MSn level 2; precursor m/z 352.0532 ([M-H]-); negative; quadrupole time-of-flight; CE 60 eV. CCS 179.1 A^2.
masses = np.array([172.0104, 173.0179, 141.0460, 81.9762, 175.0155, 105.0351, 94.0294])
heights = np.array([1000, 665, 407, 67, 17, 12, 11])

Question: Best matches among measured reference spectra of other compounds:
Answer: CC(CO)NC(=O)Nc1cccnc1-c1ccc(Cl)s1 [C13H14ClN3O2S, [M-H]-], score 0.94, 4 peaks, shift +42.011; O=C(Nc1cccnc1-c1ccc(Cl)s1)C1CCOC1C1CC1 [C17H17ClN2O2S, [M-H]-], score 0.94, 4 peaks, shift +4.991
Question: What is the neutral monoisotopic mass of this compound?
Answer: 353.0601
Question: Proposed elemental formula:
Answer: C15H16ClN3O3S
Question: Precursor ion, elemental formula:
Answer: C15H15ClN3O3S-
Question: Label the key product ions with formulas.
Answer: 173.0179 C9H5N2S-, 172.0104 C9H4N2S-
Question: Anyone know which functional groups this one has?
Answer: alcohol; urea; pyridine; thiophene; aryl chloride
Question: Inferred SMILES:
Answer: O=C(Nc1cccnc1-c1ccc(Cl)s1)NC1(CO)CCOC1
Question: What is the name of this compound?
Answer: 1-[2-(5-chlorothiophen-2-yl)pyridin-3-yl]-3-[3-(hydroxymethyl)oxolan-3-yl]urea
